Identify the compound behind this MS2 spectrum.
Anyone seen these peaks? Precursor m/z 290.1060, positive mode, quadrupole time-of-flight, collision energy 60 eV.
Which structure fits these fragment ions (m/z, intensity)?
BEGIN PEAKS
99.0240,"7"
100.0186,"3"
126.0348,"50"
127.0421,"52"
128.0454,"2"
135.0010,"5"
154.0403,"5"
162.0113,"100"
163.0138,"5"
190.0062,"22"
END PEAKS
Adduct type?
[M+H]+
Formula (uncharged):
C15H16ClN3O
Identify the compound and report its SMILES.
c1(Cl)ccc(C(=O)N2CCC(CN)C2)c2ncccc12
